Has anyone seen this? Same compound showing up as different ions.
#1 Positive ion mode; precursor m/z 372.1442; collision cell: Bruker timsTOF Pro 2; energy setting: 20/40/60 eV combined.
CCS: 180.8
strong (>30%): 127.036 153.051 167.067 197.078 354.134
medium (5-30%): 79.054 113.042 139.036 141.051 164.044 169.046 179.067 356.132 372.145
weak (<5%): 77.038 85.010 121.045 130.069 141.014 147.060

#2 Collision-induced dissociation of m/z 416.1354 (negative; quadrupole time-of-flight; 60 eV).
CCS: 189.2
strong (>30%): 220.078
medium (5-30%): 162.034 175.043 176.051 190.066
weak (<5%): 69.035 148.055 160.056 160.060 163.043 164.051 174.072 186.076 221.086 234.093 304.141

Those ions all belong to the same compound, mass 371.1369 from 372.1442 as [M+H]+; 371.1372 from 416.1354 as [M+HCOO]-.
formula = C18H23F2NO3S
fragments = from the [M+H]+ precursor, 354.134 C18H22F2NO2S+, 197.078 C11H11F2O+, 167.067 C10H9F2+, 153.051 C9H7F2+, 127.036 C7H5F2+
smiles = O=C(NCC1(O)CCSCC1)C1(c2ccc(F)cc2F)CCOCC1
